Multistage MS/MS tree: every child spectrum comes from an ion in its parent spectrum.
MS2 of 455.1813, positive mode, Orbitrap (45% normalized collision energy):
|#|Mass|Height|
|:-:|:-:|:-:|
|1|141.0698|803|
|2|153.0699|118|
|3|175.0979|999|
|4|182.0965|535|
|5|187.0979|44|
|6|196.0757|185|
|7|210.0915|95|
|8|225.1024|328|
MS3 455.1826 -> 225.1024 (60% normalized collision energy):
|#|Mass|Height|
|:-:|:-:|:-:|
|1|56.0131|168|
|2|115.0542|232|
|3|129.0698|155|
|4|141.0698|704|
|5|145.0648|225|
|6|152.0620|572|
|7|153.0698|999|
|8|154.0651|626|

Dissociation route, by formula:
C25H23N6O3+ -(C11H10N4O2)-> C14H13N2O+
Adduct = [M+H]+
Formula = C25H22N6O3
Smiles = C1(C)(c2ccc3ccccc3c2)NC(=O)N(CC(=O)Nc2ccc(-c3n[nH]c(C)n3)cc2)C1=O
